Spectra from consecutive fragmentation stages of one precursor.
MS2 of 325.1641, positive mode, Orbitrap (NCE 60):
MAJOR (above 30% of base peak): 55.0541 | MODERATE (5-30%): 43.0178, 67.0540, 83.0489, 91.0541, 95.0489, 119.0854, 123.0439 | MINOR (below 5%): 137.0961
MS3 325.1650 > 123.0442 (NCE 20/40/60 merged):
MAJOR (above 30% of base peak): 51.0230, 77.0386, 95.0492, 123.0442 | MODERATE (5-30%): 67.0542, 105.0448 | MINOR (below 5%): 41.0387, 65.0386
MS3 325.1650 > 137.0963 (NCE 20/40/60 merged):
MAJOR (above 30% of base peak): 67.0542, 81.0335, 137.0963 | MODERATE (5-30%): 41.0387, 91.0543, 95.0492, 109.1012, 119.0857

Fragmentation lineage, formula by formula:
C17H25O6+ -(C10H18O4)-> C7H7O2+
C17H25O6+ -(C8H12O5)-> C9H13O+
1. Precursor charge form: [M+H]+
2. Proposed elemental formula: C17H24O6
3. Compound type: Prenol lipids / Monoterpenoids
4. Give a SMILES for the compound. CC=C(C)C(=O)OC1C=C(CO)C(=O)C(OC(C)=O)C1C(C)C
5. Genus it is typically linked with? Sphaeranthus
